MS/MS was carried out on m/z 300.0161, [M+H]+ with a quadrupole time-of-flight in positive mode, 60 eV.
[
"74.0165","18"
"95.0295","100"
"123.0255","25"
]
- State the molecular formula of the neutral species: C12H10FNO3S2
- What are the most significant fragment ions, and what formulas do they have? 95.0295 C6H4F+
- Give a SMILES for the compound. CS(=O)(=O)c1ccsc1NC(=O)c1cccc(F)c1
